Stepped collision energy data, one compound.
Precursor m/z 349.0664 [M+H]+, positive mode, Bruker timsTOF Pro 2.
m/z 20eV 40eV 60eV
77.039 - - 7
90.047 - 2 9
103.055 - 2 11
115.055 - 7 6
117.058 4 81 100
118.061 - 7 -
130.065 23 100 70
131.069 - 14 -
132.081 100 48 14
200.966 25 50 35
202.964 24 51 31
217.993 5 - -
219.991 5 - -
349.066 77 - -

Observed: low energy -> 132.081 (C9H10N+) base peak; high energy -> 117.058 (C8H7N+) base peak.
Fragments: 200.966 C6H6BrN2O+, 132.081 C9H10N+, 130.065 C9H8N+, 117.058 C8H7N+, 103.055 C8H7+
Formula: C15H17BrN4O
Name: 4-bromo-N-[cyclopropyl(pyridin-3-yl)methyl]-1,5-dimethyl-1H-pyrazole-3-carboxamide
Smiles: n1c(C(=O)NC(c2cccnc2)C2CC2)c(Br)c(C)n1C
